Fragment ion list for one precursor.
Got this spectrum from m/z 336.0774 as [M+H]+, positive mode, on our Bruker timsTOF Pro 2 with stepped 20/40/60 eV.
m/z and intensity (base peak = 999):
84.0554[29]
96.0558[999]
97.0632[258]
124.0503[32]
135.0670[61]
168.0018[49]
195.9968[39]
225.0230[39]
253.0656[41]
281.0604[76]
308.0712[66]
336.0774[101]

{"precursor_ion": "C13H12ClFN7O+", "fragments": "124.0503 C5H6N3O+; 96.0558 C4H6N3+", "formula": "C13H11ClFN7O", "rdbe": "11", "groups": "amide; benzene ring; aryl fluoride; aryl chloride", "smiles": "Cn1ncnc1CNC(=O)c1cn(-c2cccc(Cl)c2F)nn1"}
